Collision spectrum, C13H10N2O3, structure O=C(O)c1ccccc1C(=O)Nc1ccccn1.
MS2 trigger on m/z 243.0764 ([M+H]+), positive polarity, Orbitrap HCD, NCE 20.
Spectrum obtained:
strong (>30%): 95.0603 [C5H7N2+] 149.0233 [C8H5O3+] 225.0659 [C13H9N2O2+]
medium (5-30%): 243.0763 [C13H11N2O3+]
